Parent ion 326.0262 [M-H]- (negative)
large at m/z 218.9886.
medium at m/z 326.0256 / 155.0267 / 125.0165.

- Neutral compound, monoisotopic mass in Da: 327.0332
- Suggest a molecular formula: C14H14ClNO4S
- Tentative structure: COc1cc(C)c(Cl)cc1S(=O)(=O)Nc1ccccc1O
- Compound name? 5-chloro-N-(2-hydroxyphenyl)-2-methoxy-4-methylbenzene-1-sulfonamide
- Instrument: Bruker timsTOF Pro 2
- Energy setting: 20 eV
- Collision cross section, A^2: 168.2
